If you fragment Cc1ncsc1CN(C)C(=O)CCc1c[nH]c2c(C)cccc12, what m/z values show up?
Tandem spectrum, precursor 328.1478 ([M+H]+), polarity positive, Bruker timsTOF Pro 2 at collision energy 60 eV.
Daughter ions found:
85.012   10, 91.055   3, 100.022   4, 112.022   24, 115.055   5, 128.050   2, 129.058   2, 142.066   7, 143.074   14, 144.081   100, 156.081   2, 157.089   4, 158.097   5, 194.097   3, 195.104   3, 239.064   3
